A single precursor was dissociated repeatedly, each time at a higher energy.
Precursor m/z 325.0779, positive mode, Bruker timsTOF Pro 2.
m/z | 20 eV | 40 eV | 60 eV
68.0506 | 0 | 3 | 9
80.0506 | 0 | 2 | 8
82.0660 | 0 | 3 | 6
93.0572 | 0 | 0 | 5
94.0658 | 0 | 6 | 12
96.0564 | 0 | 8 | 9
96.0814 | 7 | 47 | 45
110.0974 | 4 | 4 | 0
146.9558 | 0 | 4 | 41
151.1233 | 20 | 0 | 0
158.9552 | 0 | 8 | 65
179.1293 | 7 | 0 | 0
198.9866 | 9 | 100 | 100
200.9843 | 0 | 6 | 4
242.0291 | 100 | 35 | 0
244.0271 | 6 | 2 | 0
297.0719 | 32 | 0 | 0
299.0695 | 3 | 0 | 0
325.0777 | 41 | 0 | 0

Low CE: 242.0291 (C9H13BrN3+) most intense. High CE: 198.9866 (C7H8BrN2+) most intense.
Which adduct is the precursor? [M+H]+. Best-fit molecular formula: C12H17BrN6. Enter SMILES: Cn1nncc1CN1CCC(n2cc(Br)cn2)CC1.
